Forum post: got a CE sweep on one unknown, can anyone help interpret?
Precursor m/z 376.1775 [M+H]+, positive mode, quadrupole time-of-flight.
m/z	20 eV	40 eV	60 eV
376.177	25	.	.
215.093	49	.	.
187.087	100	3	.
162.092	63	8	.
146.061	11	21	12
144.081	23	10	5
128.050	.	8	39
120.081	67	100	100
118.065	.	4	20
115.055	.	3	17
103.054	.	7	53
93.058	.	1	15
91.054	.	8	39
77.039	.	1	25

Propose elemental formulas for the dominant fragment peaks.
215.093 C11H11N4O+; 162.092 C10H12NO+; 146.061 C9H8NO+; 144.081 C10H10N+; 128.050 C9H6N+; 120.081 C8H10N+; 118.065 C8H8N+; 115.055 C9H7+
Give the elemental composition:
C21H21N5O2
Which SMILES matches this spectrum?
CC(NC(=O)c1ccc2c(c1)CCC2)c1ccc(-n2cc(C(N)=O)nn2)cc1
What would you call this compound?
1-(4-{1-[(2,3-dihydro-1H-inden-5-yl)formamido]ethyl}phenyl)-1H-1,2,3-triazole-4-carboxamide
